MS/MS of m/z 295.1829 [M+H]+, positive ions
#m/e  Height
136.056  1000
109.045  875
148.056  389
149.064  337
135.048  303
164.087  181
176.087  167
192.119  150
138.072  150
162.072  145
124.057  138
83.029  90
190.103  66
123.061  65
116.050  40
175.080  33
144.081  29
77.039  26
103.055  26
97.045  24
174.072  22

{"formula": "C16H23FN2O2", "fragments": "192.119 C12H15FN+; 176.087 C11H11FN+; 164.087 C10H11FN+; 149.064 C9H8FN+; 148.056 C9H7FN+; 136.056 C8H7FN+; 135.048 C8H6FN+; 109.045 C7H6F+", "name": "2-ethoxy-N-[1-(4-fluoro-2-methylphenyl)piperidin-3-yl]acetamide", "smiles": "CCOCC(=O)NC1CCCN(c2ccc(F)cc2C)C1", "instrument": "Bruker timsTOF Pro 2", "collision_energy": "60 eV", "ccs": "169.9"}
